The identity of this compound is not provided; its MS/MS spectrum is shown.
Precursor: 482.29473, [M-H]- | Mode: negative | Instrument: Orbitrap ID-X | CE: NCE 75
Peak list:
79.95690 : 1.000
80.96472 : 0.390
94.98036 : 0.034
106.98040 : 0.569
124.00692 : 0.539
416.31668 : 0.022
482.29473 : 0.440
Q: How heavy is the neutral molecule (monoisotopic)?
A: 483.3018
Q: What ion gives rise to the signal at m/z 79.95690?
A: O3S-
Q: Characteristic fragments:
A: 124.00692 = taurine; 79.95690 = SO3 radical anion
Q: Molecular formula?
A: C26H45NO5S
Q: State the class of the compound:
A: Steroids and steroid derivatives
Q: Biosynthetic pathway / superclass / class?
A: Terpenoids > Steroids
Q: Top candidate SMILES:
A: CC(CCC(=O)NCCS(=O)(=O)O)C1CCC2C3CCC4CC(O)CCC4(C)C3CCC12C
Q: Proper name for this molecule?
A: Taurolithocholic acid
Q: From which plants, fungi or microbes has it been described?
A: Homo sapiens
